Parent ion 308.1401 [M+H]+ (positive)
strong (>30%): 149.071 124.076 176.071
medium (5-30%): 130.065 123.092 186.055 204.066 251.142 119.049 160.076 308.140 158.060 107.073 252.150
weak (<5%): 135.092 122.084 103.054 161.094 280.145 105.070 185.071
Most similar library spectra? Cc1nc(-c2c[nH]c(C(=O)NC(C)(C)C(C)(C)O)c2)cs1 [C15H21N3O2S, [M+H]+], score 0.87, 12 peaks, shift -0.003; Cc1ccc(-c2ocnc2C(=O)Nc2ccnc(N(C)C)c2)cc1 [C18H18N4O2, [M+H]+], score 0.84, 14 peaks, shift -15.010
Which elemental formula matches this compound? C18H17N3O2
Unsaturation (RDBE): 12
Elucidated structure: Cc1ccc(-c2ocnc2C(=O)Nc2cc(C)nc(C)c2)cc1
Which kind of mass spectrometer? Orbitrap ID-X
Energy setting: NCE 45
